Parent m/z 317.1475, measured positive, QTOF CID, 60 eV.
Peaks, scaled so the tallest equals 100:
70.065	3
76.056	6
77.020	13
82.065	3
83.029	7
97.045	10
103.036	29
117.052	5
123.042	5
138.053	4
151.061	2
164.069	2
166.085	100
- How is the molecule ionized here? [M+H]+
- Predicted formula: C15H19F3N2O2
- Name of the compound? N-(3-methoxyphenyl)-2-[3-(trifluoromethyl)piperidin-1-yl]acetamide
- Proposed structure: COc1cccc(NC(=O)CN2CCCC(C(F)(F)F)C2)c1
